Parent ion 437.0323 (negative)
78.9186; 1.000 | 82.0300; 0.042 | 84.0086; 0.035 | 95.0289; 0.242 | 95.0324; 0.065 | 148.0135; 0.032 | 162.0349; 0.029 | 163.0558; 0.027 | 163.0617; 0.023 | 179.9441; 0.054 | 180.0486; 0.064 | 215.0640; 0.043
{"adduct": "[M-H]-", "neutral_mass": "438.0391", "formula": "C19H17BrF2N2O3", "precursor_ion": "C19H16BrF2N2O3-", "fragments": "179.9441 C7H3BrN-; 95.0289 C6H4F-; 84.0086 C3H2NO2-; 82.0300 C4H4NO-; 78.9186 Br-", "smiles": "c1(CNC(=O)C2CC(O)CN2C(=O)c2ccc(F)cc2)cc(Br)ccc1F", "instrument": "Bruker timsTOF Pro 2", "collision_energy": "60 eV", "ccs": "193.1"}
